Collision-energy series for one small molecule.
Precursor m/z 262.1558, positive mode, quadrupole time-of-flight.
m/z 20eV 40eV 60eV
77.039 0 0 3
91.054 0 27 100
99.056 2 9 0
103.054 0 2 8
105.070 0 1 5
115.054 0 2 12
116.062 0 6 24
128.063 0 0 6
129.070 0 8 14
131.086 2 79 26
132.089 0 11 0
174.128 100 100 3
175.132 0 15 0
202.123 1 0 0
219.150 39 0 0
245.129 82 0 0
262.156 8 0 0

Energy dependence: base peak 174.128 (C12H16N+) at low CE -> 91.054 (C7H7+) at high CE.
Identify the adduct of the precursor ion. [M+H]+. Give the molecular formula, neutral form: C14H19N3O2. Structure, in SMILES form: O=C(NC(N)=O)C(C)N1CCC(c2ccccc2)C1.
